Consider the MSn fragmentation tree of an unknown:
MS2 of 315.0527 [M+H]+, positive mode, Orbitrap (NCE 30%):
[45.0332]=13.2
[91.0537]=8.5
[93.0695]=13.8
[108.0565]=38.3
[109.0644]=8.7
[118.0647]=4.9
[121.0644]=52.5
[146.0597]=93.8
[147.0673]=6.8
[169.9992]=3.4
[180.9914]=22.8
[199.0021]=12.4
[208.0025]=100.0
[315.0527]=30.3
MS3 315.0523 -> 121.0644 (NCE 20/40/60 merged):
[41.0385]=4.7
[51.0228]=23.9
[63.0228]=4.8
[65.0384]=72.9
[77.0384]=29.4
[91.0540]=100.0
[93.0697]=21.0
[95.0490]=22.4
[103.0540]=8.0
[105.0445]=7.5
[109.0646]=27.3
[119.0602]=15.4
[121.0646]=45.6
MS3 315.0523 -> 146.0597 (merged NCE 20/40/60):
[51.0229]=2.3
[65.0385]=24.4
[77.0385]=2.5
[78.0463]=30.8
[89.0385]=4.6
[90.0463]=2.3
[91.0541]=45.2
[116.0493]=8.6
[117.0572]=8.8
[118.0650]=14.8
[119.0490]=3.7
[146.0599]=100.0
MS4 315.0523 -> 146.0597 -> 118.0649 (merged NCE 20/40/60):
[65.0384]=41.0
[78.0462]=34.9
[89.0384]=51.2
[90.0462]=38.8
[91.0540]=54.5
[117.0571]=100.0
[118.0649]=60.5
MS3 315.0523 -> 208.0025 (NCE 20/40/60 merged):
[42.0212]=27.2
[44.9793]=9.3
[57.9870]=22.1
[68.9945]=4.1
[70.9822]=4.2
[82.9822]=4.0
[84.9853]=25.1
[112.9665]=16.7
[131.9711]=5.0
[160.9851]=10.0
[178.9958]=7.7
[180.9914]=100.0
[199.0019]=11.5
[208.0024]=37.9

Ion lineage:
C12H10F3N4OS+ -(C4HF3N4S)-> C8H9O+
Formula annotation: C12H9F3N4OS
Proposed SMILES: Cc1cccc(OCc2nn3c(C(F)(F)F)nnc3s2)c1
Exam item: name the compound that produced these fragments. 6-[(3-methylphenoxy)methyl]-3-(trifluoromethyl)-[1,2,4]triazolo[3,4-b][1,3,4]thiadiazole
